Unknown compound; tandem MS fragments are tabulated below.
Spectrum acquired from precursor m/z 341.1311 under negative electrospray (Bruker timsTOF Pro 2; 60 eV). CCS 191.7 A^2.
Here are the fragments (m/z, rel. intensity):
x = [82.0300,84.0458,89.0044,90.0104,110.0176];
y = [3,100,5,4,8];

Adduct [M-H]- -> M = 341.1311 + 1.0073 = 342.1384 Da
Tolerance 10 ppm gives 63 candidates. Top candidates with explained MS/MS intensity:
C19H19FN2O3 +1.2 ppm, 100%
C16H20F2N2O4 -2.2 ppm, 100%
C15H18N8S +2.5 ppm, 100%
C22H18N2O2 +4.5 ppm, 100%
C11H18N8O5 -4.8 ppm, 100%
The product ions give C19H19FN2O3 and C15H18N8S the same support; formula: C19H19FN2O3 (+1.2 ppm, RDBE 11).
What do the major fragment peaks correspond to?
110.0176 C6H3FO-, loss of C13H15N2O2
90.0104 C6H2O-, loss of C13H16FN2O2
84.0458 C4H6NO-, loss of C15H12FNO2
82.0300 C4H4NO-, loss of C15H14FNO2
Annotated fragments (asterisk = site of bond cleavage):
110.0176 *Oc1cc(*)ccc1F
84.0458 *N1CCCC1=O
82.0300 *N1CCCC1=O
We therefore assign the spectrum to COc1cc(C(=O)Nc2ccc(CN3CCCC3=O)cc2)ccc1F, a compound of formula C19H19FN2O3.
